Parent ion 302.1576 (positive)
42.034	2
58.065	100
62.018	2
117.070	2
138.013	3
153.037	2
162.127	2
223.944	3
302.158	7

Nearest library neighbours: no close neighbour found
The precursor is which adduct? [M+H]+
Based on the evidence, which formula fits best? C18H23NOS
Major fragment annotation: 138.013 C7H6OS+, 58.065 C3H8N+
Suggested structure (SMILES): C(CCN(C)C)(Sc1ccccc1OC)c1ccccc1
Instrument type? Orbitrap ID-X
CE: stepped or merged NCE 15/20/30/60
